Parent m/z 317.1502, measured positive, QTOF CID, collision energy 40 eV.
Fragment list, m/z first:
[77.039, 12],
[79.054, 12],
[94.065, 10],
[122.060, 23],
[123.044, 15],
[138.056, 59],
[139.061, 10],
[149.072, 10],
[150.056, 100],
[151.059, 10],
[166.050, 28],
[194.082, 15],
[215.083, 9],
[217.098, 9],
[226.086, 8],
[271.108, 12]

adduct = [M+H]+
neutral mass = 316.1423
precursor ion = C17H21N2O4+
fragments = 271.108 C15H15N2O3+, 194.082 C10H12NO3+, 166.050 C8H8NO3+, 150.056 C8H8NO2+, 138.056 C7H8NO2+, 123.044 C7H7O2+, 122.060 C7H8NO+, 77.039 C6H5+
neutral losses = C2H6O (ethanol) to 271.108
diagnostic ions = 77.039 = phenyl
formula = C17H20N2O4
rdbe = 9
groups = amide, methoxy, benzene ring
smiles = CCOc1ccc(OC)cc1NC(=O)c1noc2c1CCCC2
